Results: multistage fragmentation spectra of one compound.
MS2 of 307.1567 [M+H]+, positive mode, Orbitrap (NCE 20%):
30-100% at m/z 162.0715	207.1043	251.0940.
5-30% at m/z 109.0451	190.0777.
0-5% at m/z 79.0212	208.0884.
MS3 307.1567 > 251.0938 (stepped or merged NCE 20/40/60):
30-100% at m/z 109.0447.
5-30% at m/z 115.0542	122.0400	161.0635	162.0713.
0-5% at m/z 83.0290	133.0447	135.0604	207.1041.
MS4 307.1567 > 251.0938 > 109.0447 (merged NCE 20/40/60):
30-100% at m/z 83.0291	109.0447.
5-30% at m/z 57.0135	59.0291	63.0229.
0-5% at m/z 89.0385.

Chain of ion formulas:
C15H20FN4O2+ -(C4H8)-> C11H12FN4O2+ -(C4H6N4O2)-> C7H6F+
Which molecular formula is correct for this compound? C15H19FN4O2
Any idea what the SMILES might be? CC(C)(C)OC(=O)NCc1cn(Cc2ccccc2F)nn1
